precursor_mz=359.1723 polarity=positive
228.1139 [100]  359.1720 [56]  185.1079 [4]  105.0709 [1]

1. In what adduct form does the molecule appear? [M+H]+
2. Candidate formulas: C18H22N4O4 (+2.6 ppm), C18H22F4N2O (-5.0 ppm), C20H29Cl2F (+5.6 ppm), C16H27F4O2P (-9.6 ppm); 63 CHNOPSFCl formulas within 10 ppm
3. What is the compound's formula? C18H22N4O4
4. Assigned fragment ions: 228.1139 C13H14N3O+, 185.1079 C12H13N2+
5. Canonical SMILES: O=C(O)C1CN(C(=O)NCc2nccn2CCc2ccccc2)CCO1
6. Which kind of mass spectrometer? Bruker timsTOF Pro 2
7. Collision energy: 20 eV
8. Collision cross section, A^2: 179.8
